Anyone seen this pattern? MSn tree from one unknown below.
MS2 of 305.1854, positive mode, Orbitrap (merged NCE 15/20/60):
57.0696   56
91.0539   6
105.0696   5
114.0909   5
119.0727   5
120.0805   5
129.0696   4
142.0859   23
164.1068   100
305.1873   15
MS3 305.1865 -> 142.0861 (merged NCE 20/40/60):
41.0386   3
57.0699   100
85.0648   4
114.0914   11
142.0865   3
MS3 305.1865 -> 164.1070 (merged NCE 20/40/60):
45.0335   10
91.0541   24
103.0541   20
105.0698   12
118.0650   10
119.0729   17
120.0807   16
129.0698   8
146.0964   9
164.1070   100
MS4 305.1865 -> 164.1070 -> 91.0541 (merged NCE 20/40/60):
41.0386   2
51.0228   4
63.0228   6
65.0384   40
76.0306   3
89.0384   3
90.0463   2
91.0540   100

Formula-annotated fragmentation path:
C17H25N2O3+ -(C10H13NO)-> C7H12NO2+
C17H25N2O3+ -(C7H11NO2)-> C10H14NO+ -(C3H7NO)-> C7H7+
ADDUCT	[M+H]+
FORMULA	C17H24N2O3
SMILES	CC(C)(C)C(=O)NCC(=O)N1CCOC(c2ccccc2)C1
